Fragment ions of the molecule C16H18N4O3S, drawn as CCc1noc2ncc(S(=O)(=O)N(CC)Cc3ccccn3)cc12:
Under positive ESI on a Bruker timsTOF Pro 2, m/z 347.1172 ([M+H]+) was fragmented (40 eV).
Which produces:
strong (>30%): 92.0497 [C6H6N+] 93.0575 [C6H7N+]
medium (5-30%): 135.0920 [C8H11N2+]
weak (<5%): 65.0388 107.0603 [C6H7N2+] 118.0653 [C8H8N+] 119.0245 [C6H3N2O+] 147.0554 [C8H7N2O+] 182.0718 199.0540 210.0667 226.0612 319.0854 [C14H15N4O3S+]
